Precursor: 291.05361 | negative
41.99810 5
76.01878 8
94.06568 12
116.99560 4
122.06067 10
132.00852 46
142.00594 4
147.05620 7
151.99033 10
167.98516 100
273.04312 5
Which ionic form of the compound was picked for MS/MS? [M-H]-
Exact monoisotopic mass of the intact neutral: 292.0615
Which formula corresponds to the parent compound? C14H13ClN2O3
Precursor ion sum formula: C14H12ClN2O3-
Identify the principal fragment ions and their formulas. 167.98516 C7H3ClNO2-, 151.99033 C7H3ClNO-, 132.00852 C7H2NO2-, 122.06067 C7H8NO-, 94.06568 C6H8N-
Candidate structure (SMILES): c1cc(NC(=O)c2cc(CC)[nH]c(=O)c2)c(O)cc1Cl
Instrument: Orbitrap ID-X
CE: 60% (normalized)
